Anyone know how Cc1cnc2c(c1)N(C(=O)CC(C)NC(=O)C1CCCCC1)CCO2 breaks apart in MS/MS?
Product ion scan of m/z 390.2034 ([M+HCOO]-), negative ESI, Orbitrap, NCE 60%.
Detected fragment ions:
peak_mz	I(rel)	ion
44.9977	100
116.0500	4	C8H6N-
126.0919	2	C7H12NO-
149.0715	8	C8H9N2O-
160.9883	7
161.0476	4	C9H7NO2-
